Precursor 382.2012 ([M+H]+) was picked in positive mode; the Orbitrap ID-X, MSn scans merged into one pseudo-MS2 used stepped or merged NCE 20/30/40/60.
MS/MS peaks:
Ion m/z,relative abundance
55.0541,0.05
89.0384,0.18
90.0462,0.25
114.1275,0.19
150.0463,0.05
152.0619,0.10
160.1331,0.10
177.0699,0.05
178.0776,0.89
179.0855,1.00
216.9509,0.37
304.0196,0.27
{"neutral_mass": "381.1940", "precursor_ion": "C23H28NO4+", "fragments": "179.0855 C14H11+; 178.0776 C14H10+; 90.0462 C7H6+", "formula": "C23H27NO4", "rdbe": "11", "groups": "carboxylic acid, carbamate, benzene ring", "smiles": "CCCCCCC(NC(=O)OCC1c2ccccc2-c2ccccc21)C(=O)O"}
